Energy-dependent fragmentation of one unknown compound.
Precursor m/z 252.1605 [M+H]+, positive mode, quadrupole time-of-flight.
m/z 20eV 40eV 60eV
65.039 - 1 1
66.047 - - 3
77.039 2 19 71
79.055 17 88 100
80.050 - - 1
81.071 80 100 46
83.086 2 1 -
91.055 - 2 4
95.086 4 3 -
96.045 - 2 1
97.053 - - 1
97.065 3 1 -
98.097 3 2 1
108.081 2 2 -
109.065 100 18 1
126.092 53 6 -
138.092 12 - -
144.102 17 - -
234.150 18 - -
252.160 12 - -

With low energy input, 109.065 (C7H9O+) is the prominent product ion; with high energy input, 79.055 (C6H7+) is.
FORMULA	C14H21NO3
SMILES	O=C(O)C(CNC(=O)C1CC2(CC2)C1)CC1CC1
